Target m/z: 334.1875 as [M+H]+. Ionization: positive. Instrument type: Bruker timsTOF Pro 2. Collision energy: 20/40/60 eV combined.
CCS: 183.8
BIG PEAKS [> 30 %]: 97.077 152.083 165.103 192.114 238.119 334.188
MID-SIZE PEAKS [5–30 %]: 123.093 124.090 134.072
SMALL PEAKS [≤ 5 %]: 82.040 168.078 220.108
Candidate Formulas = C16H23N5O3 (+0.4 ppm), C10H25F2N5O5 (-6.5 ppm), C16H23F4N3 (-7.8 ppm), C12H27N7S2 (+9.9 ppm); 22 CHNOPSFCl formulas within 10 ppm
Formula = C16H23N5O3
Smiles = Cc1cc(C)n(C(C)CC(=O)Nc2cnn(C(C)(C)C(=O)O)c2)n1
